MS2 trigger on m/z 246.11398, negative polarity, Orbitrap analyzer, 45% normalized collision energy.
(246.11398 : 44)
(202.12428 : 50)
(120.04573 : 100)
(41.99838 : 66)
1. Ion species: [M-H]-
2. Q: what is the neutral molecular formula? C14H17NO3
3. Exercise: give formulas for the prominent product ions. 202.12428 C13H16NO-, 120.04573 C7H6NO-, 41.99838 CNO-
4. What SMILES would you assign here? CC1(C(=O)O)CCN(C(=O)c2ccccc2)CC1
